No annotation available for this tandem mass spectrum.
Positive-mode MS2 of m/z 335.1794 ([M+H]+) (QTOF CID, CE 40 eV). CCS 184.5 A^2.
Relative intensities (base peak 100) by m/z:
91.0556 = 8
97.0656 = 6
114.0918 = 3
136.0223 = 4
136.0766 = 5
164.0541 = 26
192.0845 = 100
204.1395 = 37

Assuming [M+H]+, what neutral mass results? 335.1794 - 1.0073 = 334.1721 Da.
Got 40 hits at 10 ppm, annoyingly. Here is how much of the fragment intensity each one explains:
C18H26N2O2S +1.9 ppm, 100%
C11H23FN8OS +6.5 ppm, 100%
C13H24F2N6S -9.0 ppm, 100%
C14H22N8S +9.9 ppm, 100%
Both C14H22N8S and C18H26N2O2S rationalize the MS/MS pattern to the same extent, and the correct formula is C18H26N2O2S (+1.9 ppm, RDBE 7).
Explaining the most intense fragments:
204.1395 C13H18NO+, loss of C5H9NOS
192.0845 C11H14NS+, loss of C7H13NO2
164.0541 C9H10NS+, loss of C9H17NO2
97.0656 C6H9O+, loss of C12H18N2OS
91.0556 C7H7+, loss of C11H20N2O2S; benzyl/tropylium
Pretty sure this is O=C(NCC1CCCCO1)C(c1ccccc1)N1CCSCC1 - formula checks out as C18H26N2O2S.
Spatial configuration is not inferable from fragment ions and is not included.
